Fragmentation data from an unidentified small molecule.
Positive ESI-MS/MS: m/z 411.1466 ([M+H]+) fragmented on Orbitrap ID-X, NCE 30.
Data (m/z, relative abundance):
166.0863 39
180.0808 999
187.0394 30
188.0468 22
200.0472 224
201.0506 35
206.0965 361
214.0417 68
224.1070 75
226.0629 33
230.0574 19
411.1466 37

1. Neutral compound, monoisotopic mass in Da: 410.1397
2. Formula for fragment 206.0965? C15H12N+
3. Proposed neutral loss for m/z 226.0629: C12H11NO
4. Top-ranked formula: C23H23ClN2O3
5. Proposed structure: COc1cc(NCC(O)Cn2c3ccccc3c3ccccc32)c(OC)cc1Cl
